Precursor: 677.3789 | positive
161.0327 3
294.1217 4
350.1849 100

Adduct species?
[2M+Na]+
Give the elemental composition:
C19H25N3O2
Major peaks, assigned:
350.1849 C19H25N3NaO2+; 294.1217 C15H17N3NaO2+
Assigned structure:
CC1Cc2ccccc2N1C(=O)CCCc1nc(C(C)(C)C)no1
Identified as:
4-(3-tert-butyl-1,2,4-oxadiazol-5-yl)-1-(2-methyl-2,3-dihydro-1H-indol-1-yl)butan-1-one
Instrument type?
Bruker timsTOF Pro 2
Which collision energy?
20/40/60 eV combined
CCS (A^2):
248.1
